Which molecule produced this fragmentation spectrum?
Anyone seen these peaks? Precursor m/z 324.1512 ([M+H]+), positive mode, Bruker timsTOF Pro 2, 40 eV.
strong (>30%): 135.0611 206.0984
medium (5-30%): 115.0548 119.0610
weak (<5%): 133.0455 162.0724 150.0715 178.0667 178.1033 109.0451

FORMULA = C19H18FN3O
SMILES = O=C(NCCn1cnc2ccccc21)C1(c2ccc(F)cc2)CC1
